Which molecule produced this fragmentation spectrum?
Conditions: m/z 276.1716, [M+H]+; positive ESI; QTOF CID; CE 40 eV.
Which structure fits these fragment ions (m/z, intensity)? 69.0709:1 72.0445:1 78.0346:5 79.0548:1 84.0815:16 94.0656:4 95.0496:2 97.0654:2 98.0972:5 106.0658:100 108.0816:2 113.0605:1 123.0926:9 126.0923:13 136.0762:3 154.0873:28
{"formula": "C15H21N3O2", "smiles": "CN1CCCCC(C(=O)NCCc2ccccn2)C1=O"}
